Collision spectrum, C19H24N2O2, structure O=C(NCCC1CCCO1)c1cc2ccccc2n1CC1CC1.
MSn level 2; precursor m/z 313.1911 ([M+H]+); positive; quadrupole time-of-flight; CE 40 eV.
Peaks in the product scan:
Ion m/z,Height
170.097,100
156.082,41
144.045,36
130.066,30
155.074,25
198.092,20
97.066,11
154.066,10
183.068,9
81.071,9
118.066,8
143.087,7
168.082,7
170.061,7
129.068,6
128.063,6
